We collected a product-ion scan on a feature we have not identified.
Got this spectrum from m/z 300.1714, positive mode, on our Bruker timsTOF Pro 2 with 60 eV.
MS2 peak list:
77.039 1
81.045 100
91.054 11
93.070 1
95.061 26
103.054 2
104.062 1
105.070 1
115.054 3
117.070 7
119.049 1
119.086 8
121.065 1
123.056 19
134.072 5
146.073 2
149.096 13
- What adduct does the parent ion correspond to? [M+H]+
- Identify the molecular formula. C17H21N3O2
- Which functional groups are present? amide; methoxy; benzene ring; imidazole
- SMILES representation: n1cc[nH]c1CCC(=O)N1CCc2ccc(OC)cc2CC1
- Substance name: 3-(1H-imidazol-2-yl)-1-(7-methoxy-2,3,4,5-tetrahydro-1H-3-benzazepin-3-yl)propan-1-one
